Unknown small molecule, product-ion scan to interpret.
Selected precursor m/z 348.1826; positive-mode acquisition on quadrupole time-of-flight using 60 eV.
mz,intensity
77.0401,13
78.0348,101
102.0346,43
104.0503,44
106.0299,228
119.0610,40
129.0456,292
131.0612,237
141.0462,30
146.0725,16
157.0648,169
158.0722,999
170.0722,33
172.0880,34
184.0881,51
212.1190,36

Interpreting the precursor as [M+H]+ gives M = 348.1826 - 1.0073, i.e. 347.1753 Da.
The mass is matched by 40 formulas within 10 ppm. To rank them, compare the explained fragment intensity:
C17H22FN5O2 -1.2 ppm, 100%
C20H21N5O +2.1 ppm, 99%
C18H26N3O2P -2.7 ppm, 99%
C19H26ClN3O -3.2 ppm, 99%
Coverage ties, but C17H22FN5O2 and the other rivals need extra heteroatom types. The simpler C20H21N5O is right (+2.1 ppm; RDBE 13).
Explained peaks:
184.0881 C11H10N3+, loss of C9H12N2O
158.0722 C9H8N3+, loss of C11H14N2O
131.0612 C8H7N2+, loss of C12H15N3O
129.0456 C8H5N2+, loss of C12H17N3O
119.0610 C7H7N2+, loss of C13H15N3O
106.0299 C6H4NO+, loss of C14H18N4
78.0348 C5H4N+, loss of C15H18N4O
Give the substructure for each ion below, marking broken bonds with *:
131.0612 *c1ncnc2ccccc12
129.0456 *c1ncnc2ccccc12
106.0299 *C(=O)c1ccncc1
78.0348 *c1ccncc1
Our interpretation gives N-methyl-N-[1-(quinazolin-4-yl)piperidin-4-yl]pyridine-4-carboxamide (C20H21N5O): CN(C(=O)c1ccncc1)C1CCN(c2ncnc3ccccc23)CC1
